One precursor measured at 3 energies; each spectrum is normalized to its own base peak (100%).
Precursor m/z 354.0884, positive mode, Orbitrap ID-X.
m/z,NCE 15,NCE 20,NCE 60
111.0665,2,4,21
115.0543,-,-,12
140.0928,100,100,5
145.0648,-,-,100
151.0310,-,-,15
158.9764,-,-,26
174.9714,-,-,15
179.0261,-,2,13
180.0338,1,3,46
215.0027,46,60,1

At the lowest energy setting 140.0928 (C5H10N5+) is the base peak; at the highest, 145.0648 (C10H9O+) is.
{"adduct": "[M+H]+", "fragments": "215.0027 C10H9Cl2O+, 179.0261 C10H8ClO+, 174.9714 C7H5Cl2O+, 158.9764 C7H5Cl2+, 151.0310 C9H8Cl+, 145.0648 C10H9O+, 140.0928 C5H10N5+, 111.0665 C4H7N4+", "formula": "C15H17Cl2N5O", "name": "8,9-dichloro-N-[(1-cyclopropyl-1H-1,2,3,4-tetrazol-5-yl)methyl]-2,3,4,5-tetrahydro-1-benzoxepin-5-amine", "smiles": "Clc1ccc2c(c1Cl)OCCCC2NCc1nnnn1C1CC1"}
